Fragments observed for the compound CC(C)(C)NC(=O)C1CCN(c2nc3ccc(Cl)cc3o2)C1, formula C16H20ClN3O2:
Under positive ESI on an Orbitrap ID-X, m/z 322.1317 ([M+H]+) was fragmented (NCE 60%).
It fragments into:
M/Z        Abund      Ion
--------------------------------
231.032    100        C12H8ClN2O+
249.043    78         C12H10ClN2O2+
57.070     37         C4H9+
221.048    16         C11H10ClN2O+
204.021    9          C11H7ClNO+
181.016    4          C8H6ClN2O+
154.005    3          C7H5ClNO+
266.070    3          C12H13ClN3O2+
